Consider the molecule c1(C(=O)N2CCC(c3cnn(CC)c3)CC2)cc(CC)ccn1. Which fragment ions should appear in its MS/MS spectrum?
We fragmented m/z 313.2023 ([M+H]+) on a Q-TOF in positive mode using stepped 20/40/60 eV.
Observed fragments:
#mz	RA	Ion
77.0389	0.17	C6H5+
79.0545	0.17
106.0656	1.00	C7H8N+
134.0606	0.07	C8H8NO+
217.1342	0.05	C13H17N2O+
313.2029	0.90	C18H25N4O+
CCS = 176.7
